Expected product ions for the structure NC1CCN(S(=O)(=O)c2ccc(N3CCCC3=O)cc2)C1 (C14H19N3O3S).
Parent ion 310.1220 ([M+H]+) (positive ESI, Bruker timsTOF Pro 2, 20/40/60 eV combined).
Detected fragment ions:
[310.123, 98],
[224.038, 65],
[176.072, 35],
[162.092, 51],
[160.077, 100],
[132.045, 10],
[117.058, 13],
[115.055, 8],
[104.050, 15]
CCS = 178.4
